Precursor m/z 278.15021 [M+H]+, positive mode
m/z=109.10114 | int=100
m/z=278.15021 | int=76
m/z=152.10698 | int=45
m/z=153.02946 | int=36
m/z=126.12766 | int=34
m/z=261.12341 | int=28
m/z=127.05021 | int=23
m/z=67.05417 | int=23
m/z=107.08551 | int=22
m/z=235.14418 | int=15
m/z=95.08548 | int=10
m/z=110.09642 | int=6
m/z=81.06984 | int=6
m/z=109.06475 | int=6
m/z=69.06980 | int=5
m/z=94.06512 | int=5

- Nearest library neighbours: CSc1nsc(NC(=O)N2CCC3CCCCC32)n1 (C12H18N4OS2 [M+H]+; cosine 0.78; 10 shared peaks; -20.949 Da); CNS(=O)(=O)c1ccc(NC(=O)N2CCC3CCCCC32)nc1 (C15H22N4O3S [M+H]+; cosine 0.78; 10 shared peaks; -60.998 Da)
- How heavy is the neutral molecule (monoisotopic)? 277.1426
- Possible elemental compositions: C14H19N3O3 (+1.1 ppm), C12H21F2N3S (+1.8 ppm), C9H20ClN7O (+4.1 ppm), C8H20N7O2P (+4.8 ppm), C12H24NO4P (-4.9 ppm); 6 CHNOPSFCl formulas within 5 ppm
- Elemental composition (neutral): C14H19N3O3
- Fragment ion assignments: 153.02946 C6H5N2O3+; 152.10698 C9H14NO+; 109.10114 C8H13+
- What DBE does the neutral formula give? 7
- Anyone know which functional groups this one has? amide; pyrrolidine; pyrimidine
- What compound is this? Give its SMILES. CC1(C)CC2CN(C(=O)Cc3cc(=O)[nH]c(=O)[nH]3)CC21
- Instrument: Orbitrap ID-X
- Which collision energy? 30% (normalized)
